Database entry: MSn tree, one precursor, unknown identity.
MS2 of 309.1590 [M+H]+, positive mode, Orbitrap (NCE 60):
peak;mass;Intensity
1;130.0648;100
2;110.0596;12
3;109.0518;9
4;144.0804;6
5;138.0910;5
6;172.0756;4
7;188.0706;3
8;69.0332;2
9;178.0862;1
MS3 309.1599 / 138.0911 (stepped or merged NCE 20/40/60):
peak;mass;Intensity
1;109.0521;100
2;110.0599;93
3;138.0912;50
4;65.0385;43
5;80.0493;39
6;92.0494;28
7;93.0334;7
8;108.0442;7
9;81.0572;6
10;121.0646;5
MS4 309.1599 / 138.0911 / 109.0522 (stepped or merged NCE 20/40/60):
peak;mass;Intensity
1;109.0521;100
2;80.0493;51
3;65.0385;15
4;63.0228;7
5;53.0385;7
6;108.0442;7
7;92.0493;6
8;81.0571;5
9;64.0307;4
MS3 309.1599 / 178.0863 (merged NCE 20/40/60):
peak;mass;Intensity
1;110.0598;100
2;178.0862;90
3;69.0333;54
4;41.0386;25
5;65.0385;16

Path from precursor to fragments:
C19H21N2O2+, minus C11H9NO gives C8H12NO+, minus C2H5 gives C6H7NO+
C19H21N2O2+, minus C9H9N gives C10H12NO2+
- Elemental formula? C19H20N2O2
- Structure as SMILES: c12cccc(CCC(=O)Nc3ccccc3OCC)c1cc[nH]2
- Compound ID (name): N-(2-ETHOXYPHENYL)-3-(1H-INDOL-4-YL)PROPANAMIDE
